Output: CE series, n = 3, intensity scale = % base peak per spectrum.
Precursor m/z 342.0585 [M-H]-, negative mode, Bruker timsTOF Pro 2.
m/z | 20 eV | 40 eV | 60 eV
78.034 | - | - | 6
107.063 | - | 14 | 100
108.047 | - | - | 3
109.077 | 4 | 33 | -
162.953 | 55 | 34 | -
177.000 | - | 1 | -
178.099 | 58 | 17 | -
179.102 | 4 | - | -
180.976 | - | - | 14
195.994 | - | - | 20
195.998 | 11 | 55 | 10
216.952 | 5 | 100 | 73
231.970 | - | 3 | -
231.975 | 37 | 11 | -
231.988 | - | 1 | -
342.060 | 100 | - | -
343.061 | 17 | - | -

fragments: 231.975 C9H5Cl2FNO-, 216.952 C8H2Cl2FNO-, 195.998 C9H4ClFNO-, 178.099 C9H12N3O-, 162.953 C6H2Cl2F-, 109.077 C6H9N2-
formula: C15H16Cl2FN3O
smiles: CC(NC(=O)N1CCC(C#N)CC1)c1cc(F)c(Cl)cc1Cl
